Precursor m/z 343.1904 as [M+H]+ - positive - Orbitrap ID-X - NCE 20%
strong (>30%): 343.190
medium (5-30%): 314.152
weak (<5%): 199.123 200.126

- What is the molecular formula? C22H22N4
- Assign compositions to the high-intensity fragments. 314.152 C20H18N4+
- Neutral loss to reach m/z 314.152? C2H5
- Resolved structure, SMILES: CCn1c(=NN=c2ccc3ccccc3n2CC)ccc2ccccc21
